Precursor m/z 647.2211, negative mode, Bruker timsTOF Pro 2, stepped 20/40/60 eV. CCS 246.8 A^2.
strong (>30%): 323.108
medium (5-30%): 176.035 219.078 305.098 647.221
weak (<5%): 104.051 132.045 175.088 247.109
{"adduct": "[2M-H]-", "formula": "C15H20N2O4S", "precursor_ion": "C30H39N4O8S2-", "smiles": "CC1CN(C(=O)NCc2cccc(C(=O)O)c2)CCS(=O)C1"}
